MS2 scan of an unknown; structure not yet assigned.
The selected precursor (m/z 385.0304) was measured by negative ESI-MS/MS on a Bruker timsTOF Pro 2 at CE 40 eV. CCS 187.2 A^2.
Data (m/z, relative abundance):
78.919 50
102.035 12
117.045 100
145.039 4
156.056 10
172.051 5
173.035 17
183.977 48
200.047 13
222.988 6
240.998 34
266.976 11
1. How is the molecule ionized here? [M-H]-
2. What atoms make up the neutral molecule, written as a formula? C17H15BrN4O2
3. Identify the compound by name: N-(4-bromo-2-methylphenyl)-2-({pyrazolo[1,5-a]pyridin-3-yl}formamido)acetamide
4. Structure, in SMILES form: Cc1cc(Br)ccc1NC(=O)CNC(=O)c1cnn2ccccc12
